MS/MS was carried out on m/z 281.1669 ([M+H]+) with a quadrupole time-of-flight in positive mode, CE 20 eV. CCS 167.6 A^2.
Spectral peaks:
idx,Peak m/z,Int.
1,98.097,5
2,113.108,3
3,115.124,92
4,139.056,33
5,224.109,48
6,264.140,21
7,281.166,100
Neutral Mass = 280.1587
Neutral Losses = H3N (ammonia) to 264.140
Formula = C15H21FN2O2
Name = 1-(3,5-dimethylpiperazin-1-yl)-2-(3-fluoro-4-methoxyphenyl)ethan-1-one
Smiles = COc1ccc(CC(=O)N2CC(C)NC(C)C2)cc1F
